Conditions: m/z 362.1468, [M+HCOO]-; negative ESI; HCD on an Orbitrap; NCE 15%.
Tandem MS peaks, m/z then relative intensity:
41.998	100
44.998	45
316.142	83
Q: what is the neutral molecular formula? C15H19N5O3. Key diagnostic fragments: 41.998 = cyanate. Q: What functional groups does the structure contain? amide, pyridine, morpholine. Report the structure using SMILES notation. CC(C)NC(=O)c1nc(-c2ccnc(N3CCOCC3)c2)no1. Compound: 3-[2-(MORPHOLIN-4-YL)PYRIDIN-4-YL]-N-(PROPAN-2-YL)-1,2,4-OXADIAZOLE-5-CARBOXAMIDE.
